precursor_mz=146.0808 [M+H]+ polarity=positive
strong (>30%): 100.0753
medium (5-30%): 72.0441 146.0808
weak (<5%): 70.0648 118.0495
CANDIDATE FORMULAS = C6H11NO3 (-2.5 ppm)
FORMULA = C6H11NO3
FRAGMENTS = 100.0753 C5H10NO+, 72.0441 C3H6NO+
INSTRUMENT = Orbitrap ID-X
COLLISION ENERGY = 20% (normalized)
